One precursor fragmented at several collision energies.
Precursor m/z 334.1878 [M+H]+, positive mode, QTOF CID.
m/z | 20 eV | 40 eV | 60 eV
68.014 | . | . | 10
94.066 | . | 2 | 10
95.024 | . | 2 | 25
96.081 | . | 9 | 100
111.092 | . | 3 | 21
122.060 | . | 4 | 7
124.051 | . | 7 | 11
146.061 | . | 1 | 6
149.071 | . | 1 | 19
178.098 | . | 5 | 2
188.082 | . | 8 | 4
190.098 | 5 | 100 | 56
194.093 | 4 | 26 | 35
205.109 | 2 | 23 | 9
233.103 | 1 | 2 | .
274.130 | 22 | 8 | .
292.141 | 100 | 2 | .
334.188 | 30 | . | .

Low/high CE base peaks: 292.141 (C13H18N5O3+) / 96.081 (C6H10N+).
- What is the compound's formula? C16H23N5O3
- Annotated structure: Cc1noc(CC2(O)CCCN(c3cc(OC(C)C)ncn3)C2)n1
- Known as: 3-[(3-methyl-1,2,4-oxadiazol-5-yl)methyl]-1-[6-(propan-2-yloxy)pyrimidin-4-yl]piperidin-3-ol
